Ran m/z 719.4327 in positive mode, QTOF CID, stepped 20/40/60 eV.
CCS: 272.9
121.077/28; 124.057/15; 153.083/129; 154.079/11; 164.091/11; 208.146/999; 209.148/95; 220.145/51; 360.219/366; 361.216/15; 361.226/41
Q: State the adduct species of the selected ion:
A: [2M+H]+
Q: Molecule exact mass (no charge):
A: 359.2121
Q: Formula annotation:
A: C19H26FN5O
Q: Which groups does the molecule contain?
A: lactam, secondary amine, pyridine, pyrazole, aryl fluoride
Q: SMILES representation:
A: CCN1C(=O)CCC(CNC(C)c2cncc(F)c2)C1c1cnn(C)c1
